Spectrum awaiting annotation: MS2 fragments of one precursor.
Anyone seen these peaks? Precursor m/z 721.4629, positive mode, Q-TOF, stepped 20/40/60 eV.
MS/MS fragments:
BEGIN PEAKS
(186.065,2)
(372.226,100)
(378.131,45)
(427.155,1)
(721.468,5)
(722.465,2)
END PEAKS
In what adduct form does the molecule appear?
[2M+Na]+
What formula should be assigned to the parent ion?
C38H62N6NaO6+
Predicted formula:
C19H31N3O3
rdbe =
6
Can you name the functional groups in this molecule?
amide; piperidine
Best-matching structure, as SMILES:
CCC(OC1CCCC1)C(=O)N1CCCC(c2noc(C(C)C)n2)C1
State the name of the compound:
2-(cyclopentyloxy)-1-{3-[5-(propan-2-yl)-1,2,4-oxadiazol-3-yl]piperidin-1-yl}butan-1-one
